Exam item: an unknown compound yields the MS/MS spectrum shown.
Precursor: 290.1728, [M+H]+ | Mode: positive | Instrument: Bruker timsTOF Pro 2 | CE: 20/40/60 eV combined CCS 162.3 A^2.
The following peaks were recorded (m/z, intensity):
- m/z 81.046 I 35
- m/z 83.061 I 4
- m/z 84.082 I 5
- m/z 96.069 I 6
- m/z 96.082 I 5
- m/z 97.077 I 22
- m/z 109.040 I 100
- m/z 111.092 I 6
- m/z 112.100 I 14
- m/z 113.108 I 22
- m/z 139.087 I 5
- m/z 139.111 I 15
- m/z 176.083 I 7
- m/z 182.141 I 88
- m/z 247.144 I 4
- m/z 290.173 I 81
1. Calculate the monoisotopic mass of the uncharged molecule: 289.1651
2. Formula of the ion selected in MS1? C13H20N7O+
3. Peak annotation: 182.141 C8H16N5+, 113.108 C6H13N2+, 109.040 C5H5N2O+, 97.077 C5H9N2+, 81.046 C4H5N2+
4. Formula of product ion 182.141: C8H16N5+
5. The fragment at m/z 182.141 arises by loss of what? C5H4N2O
6. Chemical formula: C13H19N7O
7. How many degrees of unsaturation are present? 8
8. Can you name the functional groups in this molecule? amide; tertiary amine; pyrrolidine; imidazole
9. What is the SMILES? CN(C)C1CN(C(=O)Cc2ncc[nH]2)CC1n1ccnn1
